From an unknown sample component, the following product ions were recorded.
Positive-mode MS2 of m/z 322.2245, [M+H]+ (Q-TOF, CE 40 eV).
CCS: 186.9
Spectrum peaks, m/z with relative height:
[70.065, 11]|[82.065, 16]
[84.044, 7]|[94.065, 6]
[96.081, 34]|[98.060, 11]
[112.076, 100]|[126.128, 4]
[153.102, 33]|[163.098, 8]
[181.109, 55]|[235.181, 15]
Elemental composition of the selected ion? C16H28N5O2+. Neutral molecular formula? C16H27N5O2. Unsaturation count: 6. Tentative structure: CC1CCC(NC(=O)CN2CCC(O)(Cn3ccnn3)C2)CC1.
